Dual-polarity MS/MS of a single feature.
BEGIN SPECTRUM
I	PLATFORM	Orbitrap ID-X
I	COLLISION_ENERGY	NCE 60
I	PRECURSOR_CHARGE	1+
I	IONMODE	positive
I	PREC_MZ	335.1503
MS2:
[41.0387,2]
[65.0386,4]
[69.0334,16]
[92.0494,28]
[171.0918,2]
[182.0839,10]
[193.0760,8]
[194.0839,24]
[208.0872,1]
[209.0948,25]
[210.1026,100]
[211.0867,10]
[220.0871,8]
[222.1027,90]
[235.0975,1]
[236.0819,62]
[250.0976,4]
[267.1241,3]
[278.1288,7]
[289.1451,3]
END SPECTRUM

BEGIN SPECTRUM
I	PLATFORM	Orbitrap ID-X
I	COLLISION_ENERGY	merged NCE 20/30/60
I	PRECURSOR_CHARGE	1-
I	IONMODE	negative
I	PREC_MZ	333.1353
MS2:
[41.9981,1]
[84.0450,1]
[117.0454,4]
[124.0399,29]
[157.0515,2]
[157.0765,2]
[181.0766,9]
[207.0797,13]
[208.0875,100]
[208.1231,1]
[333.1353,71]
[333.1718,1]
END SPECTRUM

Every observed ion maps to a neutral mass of 334.1430 from 335.1503 as [M+H]+; 334.1426 from 333.1353 as [M-H]-.
1. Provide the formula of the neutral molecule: C19H18N4O2
2. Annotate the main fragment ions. from the [M-H]- precursor, 208.0875 C13H10N3-, 207.0797 C13H9N3-, 124.0399 C6H6NO2-, 117.0454 C7H5N2-
3. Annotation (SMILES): O=C(CNC(=O)C1CC1)Nc1ccc(-n2cnc3ccccc32)cc1
